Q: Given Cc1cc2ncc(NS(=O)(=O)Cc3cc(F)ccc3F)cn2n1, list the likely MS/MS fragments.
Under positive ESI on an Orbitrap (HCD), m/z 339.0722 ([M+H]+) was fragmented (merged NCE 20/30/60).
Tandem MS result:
53.026 : 3; 80.037 : 11; 107.048 : 4; 120.056 : 11 <C6H6N3+>; 121.064 : 58; 127.036 : 9 <C7H5F2+>;
148.074 : 100 <C7H8N4+>; 195.033 : 6 <C7H7N4OS+>; 248.099 : 3; 275.110 : 5; 339.072 : 78 <C14H13F2N4O2S+>
